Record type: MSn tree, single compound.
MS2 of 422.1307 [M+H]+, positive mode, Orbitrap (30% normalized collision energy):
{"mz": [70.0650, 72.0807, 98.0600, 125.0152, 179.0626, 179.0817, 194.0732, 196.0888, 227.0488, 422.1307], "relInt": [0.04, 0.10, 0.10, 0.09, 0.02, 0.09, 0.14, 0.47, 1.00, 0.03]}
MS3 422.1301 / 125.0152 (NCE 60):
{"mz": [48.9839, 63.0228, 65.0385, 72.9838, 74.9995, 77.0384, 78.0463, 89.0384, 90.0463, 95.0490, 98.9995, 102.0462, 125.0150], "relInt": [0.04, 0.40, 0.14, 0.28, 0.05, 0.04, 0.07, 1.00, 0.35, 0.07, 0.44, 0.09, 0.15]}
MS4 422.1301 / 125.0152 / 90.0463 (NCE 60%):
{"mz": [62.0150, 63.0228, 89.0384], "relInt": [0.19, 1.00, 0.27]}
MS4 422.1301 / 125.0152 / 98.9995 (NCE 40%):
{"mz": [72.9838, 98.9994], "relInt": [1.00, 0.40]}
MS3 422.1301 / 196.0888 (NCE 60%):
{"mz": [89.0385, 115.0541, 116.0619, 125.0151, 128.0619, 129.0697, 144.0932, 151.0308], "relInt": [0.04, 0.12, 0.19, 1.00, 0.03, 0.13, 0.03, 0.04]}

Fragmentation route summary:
C20H25ClN3O3S+, minus C13H19N3O3S gives C7H6Cl+, minus Cl gives C7H6+
C20H25ClN3O3S+, minus C13H19N3O3S gives C7H6Cl+, minus C2H2 gives C5H4Cl+
C20H25ClN3O3S+, minus C9H10N2O3S gives C11H15ClN+
Question: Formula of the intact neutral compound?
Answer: C20H24ClN3O3S
Question: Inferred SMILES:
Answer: O=C(c1cc(S(=O)(=O)N2CCCC2Cc2ccccc2Cl)c[nH]1)N1CCCC1
